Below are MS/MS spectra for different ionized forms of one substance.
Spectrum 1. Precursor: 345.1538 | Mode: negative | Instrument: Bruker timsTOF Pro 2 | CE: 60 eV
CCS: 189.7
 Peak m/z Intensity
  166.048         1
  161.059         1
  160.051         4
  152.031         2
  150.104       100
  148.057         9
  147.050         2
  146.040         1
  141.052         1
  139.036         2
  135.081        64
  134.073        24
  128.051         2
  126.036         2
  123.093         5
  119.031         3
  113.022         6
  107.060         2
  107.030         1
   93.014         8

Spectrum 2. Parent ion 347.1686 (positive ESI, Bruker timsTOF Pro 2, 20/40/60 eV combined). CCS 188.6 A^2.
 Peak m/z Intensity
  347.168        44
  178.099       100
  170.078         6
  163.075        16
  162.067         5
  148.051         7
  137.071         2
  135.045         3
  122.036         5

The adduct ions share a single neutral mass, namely 346.1611 from 345.1538 as [M-H]-, 346.1613 from 347.1686 as [M+H]+.
- Give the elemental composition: C18H20F2N4O
- For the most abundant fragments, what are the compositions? from the [M+H]+ precursor, 178.099 C9H12N3O+, 170.078 C9H10F2N+, 163.075 C8H9N3O+, 162.067 C8H8N3O+, 148.051 C7H6N3O+
- Canonical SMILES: CC(C)(C)c1ncc(NC(=O)N2CCc3c(F)ccc(F)c3C2)cn1
